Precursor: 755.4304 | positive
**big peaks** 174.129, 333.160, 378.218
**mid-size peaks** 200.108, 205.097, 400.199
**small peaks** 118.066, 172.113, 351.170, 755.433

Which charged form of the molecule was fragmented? [2M+H]+. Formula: C23H27N3O2. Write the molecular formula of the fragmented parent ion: C46H55N6O4+. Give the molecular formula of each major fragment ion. 378.218 C23H28N3O2+; 333.160 C21H21N2O2+; 205.097 C11H13N2O2+; 200.108 C13H14NO+; 174.129 C12H16N+. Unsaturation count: 12. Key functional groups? amide; benzene ring; indole. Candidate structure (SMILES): CCNC(=O)c1cccc(CNC(=O)c2cn(CC(C)C)c3ccccc23)c1. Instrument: Bruker timsTOF Pro 2. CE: stepped 20/40/60 eV. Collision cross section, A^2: 273.6.
